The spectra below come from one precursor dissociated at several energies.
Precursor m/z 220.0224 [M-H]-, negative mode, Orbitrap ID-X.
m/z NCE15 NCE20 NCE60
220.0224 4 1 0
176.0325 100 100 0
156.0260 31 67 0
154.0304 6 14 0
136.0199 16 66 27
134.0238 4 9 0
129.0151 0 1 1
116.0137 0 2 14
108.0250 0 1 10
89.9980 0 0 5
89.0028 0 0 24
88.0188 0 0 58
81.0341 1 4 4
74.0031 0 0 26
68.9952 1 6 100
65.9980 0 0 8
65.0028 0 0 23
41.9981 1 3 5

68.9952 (CF3-) becomes the base peak at high energy, while 176.0325 (C7H5F3NO-) holds that role at low energy.
Give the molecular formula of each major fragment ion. 176.0325 C7H5F3NO-; 156.0260 C7H4F2NO-; 154.0304 C7H5FNO2-; 136.0199 C7H3FNO-; 116.0137 C7H2NO-; 89.0028 C6HO-; 88.0188 C6H2N-; 74.0031 C5N-
Elemental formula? C8H6F3NO3
Enter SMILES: C(F)(F)(F)Cn1cccc(C(=O)O)c1=O
